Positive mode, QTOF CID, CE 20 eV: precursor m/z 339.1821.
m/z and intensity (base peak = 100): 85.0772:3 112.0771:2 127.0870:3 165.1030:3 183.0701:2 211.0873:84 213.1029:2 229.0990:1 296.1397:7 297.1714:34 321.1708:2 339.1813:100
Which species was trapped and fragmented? [M+H]+. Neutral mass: 338.1743. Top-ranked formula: C19H22N4O2. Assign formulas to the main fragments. 297.1714 C17H21N4O+, 296.1397 C17H18N3O2+, 211.0873 C13H11N2O+. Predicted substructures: amide; tertiary amine; benzene ring; pyridine; piperazine. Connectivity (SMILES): CC(=O)N1CCN(Cc2cccc(NC(=O)c3ccncc3)c2)CC1.
